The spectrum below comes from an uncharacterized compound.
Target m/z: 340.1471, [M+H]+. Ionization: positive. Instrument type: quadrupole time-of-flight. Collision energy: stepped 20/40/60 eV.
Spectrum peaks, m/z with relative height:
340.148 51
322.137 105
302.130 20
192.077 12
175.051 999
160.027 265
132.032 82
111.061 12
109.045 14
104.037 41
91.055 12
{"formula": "C16H19F2N3O3", "smiles": "COc1cccn2ncc(C(=O)NCC3(O)CCC(F)(F)CC3)c12"}
